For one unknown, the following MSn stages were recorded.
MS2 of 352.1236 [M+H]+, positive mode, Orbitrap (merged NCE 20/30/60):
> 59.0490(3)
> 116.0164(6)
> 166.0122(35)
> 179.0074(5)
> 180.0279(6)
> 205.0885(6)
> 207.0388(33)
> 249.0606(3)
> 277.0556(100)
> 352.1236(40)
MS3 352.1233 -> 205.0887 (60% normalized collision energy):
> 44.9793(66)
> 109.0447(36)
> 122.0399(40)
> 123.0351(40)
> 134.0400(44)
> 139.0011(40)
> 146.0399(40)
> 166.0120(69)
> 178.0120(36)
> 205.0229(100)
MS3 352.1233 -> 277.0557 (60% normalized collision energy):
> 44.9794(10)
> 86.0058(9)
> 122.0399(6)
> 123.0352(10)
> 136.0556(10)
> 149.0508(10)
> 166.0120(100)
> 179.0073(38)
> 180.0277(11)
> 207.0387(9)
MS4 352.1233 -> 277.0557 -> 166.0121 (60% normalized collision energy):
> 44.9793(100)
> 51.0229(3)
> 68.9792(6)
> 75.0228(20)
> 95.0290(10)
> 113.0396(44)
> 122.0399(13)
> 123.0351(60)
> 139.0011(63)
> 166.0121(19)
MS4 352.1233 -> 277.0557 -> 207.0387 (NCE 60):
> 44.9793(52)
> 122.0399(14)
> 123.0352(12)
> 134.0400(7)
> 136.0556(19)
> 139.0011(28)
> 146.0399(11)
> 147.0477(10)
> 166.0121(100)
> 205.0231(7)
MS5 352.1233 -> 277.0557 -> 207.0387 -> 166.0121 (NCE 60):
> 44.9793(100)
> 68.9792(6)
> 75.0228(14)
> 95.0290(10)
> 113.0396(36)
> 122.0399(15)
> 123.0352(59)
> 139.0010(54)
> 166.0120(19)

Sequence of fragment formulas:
C15H19FN5O2S+ -(C5H9NO2S)-> C10H10FN4+
C15H19FN5O2S+ -(C3H9NO)-> C12H10FN4OS+
formula: C15H18FN5O2S
smiles: COCCNC(=O)CSc1nnc2n1CCN2c1ccc(F)cc1
